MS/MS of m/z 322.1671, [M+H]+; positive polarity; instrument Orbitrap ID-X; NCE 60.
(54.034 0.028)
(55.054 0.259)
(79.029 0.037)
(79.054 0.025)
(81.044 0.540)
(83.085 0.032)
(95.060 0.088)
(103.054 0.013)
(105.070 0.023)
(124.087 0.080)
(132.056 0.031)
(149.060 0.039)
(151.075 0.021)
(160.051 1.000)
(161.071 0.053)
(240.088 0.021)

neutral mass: 321.1590
formula: C18H19N5O
smiles: O=C(Nc1nc2ccccc2n1C1CCCCC1)c1ccncn1
